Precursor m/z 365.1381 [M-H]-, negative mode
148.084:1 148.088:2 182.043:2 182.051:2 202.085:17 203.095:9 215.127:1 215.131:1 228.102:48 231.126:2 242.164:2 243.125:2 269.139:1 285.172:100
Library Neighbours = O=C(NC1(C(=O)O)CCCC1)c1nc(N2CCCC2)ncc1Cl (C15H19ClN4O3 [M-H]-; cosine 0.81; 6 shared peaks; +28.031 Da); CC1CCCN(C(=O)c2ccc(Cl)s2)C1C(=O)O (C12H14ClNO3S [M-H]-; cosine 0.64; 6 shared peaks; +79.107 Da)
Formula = C17H23ClN4O3
Fragments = 285.172 C16H21N4O-
Smiles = C1CC(NC(=O)c2nc(N3CCCC3)ncc2Cl)(C(=O)O)CCC1C
Instrument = Bruker timsTOF Pro 2
Collision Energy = 40 eV
Ccs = 193.7
